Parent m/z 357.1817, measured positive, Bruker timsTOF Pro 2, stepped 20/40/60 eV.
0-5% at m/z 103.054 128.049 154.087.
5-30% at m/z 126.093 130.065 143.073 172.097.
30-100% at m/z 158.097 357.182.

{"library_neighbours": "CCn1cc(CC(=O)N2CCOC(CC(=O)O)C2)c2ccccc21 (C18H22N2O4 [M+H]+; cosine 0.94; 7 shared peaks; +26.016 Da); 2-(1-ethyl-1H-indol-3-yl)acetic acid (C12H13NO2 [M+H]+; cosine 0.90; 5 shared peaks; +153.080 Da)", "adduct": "[M+H]+", "formula": "C20H24N2O4", "fragments": "172.097 C8H14NO3+; 158.097 C11H12N+; 130.065 C9H8N+", "smiles": "CCn1cc(CC(=O)N2CC3COCCC3(C(=O)O)C2)c2ccccc21"}
